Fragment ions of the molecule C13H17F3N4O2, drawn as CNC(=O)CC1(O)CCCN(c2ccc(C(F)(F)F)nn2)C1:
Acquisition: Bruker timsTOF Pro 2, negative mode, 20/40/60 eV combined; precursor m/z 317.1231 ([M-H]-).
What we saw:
+++ [above 30% of base peak]: 244.070 [C10H9F3N3O-] | ++ [5-30%]: 161.032 [C6H4F3N2-]; 176.051; 224.065 | + [below 5%]: 128.050; 128.052; 161.035; 162.028 [C5H3F3N3-]; 176.056; 201.013; 201.020; 245.080
CCS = 167.9
